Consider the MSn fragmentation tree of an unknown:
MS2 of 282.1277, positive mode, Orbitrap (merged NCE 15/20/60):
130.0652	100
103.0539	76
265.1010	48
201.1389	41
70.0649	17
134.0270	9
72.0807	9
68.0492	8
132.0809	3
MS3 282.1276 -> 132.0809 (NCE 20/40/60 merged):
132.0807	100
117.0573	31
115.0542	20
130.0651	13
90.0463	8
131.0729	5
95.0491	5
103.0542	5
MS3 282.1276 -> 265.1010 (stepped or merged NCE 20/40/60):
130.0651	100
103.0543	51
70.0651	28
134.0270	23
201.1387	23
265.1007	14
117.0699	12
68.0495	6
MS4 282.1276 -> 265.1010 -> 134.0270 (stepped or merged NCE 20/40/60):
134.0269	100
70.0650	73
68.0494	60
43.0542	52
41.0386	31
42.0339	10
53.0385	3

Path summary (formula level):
C13H20N3O2S+ -(C4H10N2O2S)-> C9H10N+
C13H20N3O2S+ -(H3N)-> C13H17N2O2S+ -(C9H9N)-> C4H8NO2S+
Question: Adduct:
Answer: [M+H]+
Question: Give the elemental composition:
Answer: C13H19N3O2S
Question: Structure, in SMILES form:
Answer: NC1c2ccccc2CC1NS(=O)(=O)N1CCCC1
